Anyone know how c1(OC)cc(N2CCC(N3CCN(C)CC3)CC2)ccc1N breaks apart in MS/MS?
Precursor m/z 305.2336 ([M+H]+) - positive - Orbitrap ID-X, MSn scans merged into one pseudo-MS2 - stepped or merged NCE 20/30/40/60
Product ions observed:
55.0542,0.161 107.0603,0.128 119.0603,0.031 120.0682,0.029 135.0553,0.139 136.0631,0.038 136.0758,0.054 145.0760,0.037 149.0710,0.027 150.0788,0.141 151.0865,0.066 161.1073,0.045 173.1075,0.046 174.1153,0.087 175.0867,0.033 190.1100,0.249 204.1257,0.070 205.1329,1.000 305.2323,0.198
